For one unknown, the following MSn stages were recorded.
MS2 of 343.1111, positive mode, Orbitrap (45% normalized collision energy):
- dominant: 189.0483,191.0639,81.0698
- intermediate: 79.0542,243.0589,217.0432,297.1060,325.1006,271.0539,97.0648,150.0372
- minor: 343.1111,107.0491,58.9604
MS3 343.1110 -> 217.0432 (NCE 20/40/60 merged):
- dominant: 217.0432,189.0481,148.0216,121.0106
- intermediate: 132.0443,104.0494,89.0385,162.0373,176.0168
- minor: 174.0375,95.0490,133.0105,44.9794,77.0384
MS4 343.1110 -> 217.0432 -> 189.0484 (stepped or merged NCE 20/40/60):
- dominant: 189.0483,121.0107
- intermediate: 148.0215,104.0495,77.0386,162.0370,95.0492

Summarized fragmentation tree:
C18H19N2O3S+ -(C7H10O2)-> C11H9N2OS+ -(CO)-> C10H9N2S+
adduct	[M+H]+
formula	C18H18N2O3S
smiles	Cc1nc(-c2ccc(NC(=O)C3CC=CCC3C(=O)O)cc2)cs1
